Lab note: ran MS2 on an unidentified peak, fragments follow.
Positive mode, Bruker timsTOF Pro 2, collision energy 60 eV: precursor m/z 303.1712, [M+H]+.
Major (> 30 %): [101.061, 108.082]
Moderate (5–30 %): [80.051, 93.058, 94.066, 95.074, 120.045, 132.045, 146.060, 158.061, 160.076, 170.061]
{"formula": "C17H22N2O3", "smiles": "COC(=O)CCCN1CCC(c2nc3ccccc3o2)CC1"}
